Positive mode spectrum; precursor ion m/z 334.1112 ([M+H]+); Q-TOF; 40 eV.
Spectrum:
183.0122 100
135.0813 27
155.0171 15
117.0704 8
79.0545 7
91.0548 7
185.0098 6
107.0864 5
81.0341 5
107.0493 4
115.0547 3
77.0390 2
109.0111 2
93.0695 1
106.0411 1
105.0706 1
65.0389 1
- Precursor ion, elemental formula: C17H20NO4S+
- Write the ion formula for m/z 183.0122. C8H7O3S+
- Neutral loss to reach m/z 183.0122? C9H13NO
- Structurally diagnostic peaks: 77.0390 = phenyl
- Neutral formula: C17H19NO4S
- What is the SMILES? CS(=O)(=O)c1cccc(C(=O)N2CCCCC2c2ccco2)c1
- What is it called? 2-(furan-2-yl)-1-(3-methanesulfonylbenzoyl)piperidine
